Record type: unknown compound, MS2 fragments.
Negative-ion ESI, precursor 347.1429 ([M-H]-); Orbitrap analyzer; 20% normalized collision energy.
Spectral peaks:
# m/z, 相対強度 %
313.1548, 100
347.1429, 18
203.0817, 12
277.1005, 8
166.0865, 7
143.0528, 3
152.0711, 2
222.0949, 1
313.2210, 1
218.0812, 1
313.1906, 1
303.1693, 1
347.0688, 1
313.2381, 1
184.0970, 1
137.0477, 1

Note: [M-H]- assumed; M = 347.1429 + 1.0073 = 348.1502 Da.
Considering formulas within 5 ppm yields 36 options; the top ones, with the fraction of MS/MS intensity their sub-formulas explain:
C13H25ClN6OS +0.8 ppm, 98%
C12H25N6O2PS +1.3 ppm, 98%
C18H24N2O3S -1.7 ppm, 98%
Parsimony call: C18H24N2O3S (-1.7 ppm, RDBE 8) beats C13H25ClN6OS, which covers the fragments equally but needs more heteroatom kinds.
Here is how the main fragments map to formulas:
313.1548 C18H21N2O3-, loss of hydrogen sulfide (H2S)
277.1005 C14H17N2O2S-, loss of C4H6O
203.0817 C11H11N2O2-, loss of C7H12OS
166.0865 C9H12NO2-, loss of C9H11NOS
143.0528 C7H11OS-, loss of C11H12N2O2
The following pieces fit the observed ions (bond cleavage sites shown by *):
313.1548 *C(CC)C(=O)N(CC(=O)Nc1cccc(C)c1C)C(=O)C(*)CC
In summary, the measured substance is CCC1SC(CC)C(=O)N(CC(=O)Nc2cccc(C)c2C)C1=O, of composition C18H24N2O3S.
